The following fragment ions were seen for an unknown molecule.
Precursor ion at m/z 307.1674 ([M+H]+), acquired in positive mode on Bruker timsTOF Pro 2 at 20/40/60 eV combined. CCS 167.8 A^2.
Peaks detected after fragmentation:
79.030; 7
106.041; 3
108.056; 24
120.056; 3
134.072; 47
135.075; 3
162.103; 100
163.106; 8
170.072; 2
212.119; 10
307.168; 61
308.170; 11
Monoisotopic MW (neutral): 306.1593
PRECURSOR_FORMULA: C17H19N6+
What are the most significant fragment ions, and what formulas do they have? 162.103 C9H12N3+, 134.072 C7H8N3+, 108.056 C5H6N3+
m/z 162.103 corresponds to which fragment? C9H12N3+
Anyone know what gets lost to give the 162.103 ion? C8H7N3
Which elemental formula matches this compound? C17H18N6
What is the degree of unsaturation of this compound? 12
Can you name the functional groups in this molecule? aniline nitrogen; benzene ring; piperidine; pyrimidine
Known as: N-[1-(pyrimidin-2-yl)piperidin-3-yl]quinoxalin-2-amine
2D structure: c1cnc(N2CCCC(Nc3cnc4ccccc4n3)C2)nc1
